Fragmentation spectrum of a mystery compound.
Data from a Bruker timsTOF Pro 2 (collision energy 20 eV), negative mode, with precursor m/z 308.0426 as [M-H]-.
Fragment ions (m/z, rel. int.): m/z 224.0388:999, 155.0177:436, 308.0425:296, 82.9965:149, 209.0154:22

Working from [M-H]-: M = 308.0426 + 1.0073 = 309.0499 Da.
61 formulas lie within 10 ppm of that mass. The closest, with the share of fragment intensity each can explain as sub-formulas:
C12H9F2N5OS +0.9 ppm, 100%
C14H15NO3S2 +1.8 ppm, 100%
C9H7F4N5O3 +4.4 ppm, 100%
C15H8FN5S +4.6 ppm, 100%
C10H15NO8S -6.3 ppm, 100%
Both C14H15NO3S2 and C9H7F4N5O3 annotate the same product ions, yet the formula is C14H15NO3S2 (+1.8 ppm, RDBE 8).
Diagnostic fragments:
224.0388 C10H10NO3S-, loss of C4H4S
155.0177 C7H7O2S-, loss of C7H7NOS
82.9965 C4H3S-, loss of C10H11NO3S
Our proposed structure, CC(NC(=O)c1cccs1)c1ccc(S(C)(=O)=O)cc1, matches the formula C14H15NO3S2.
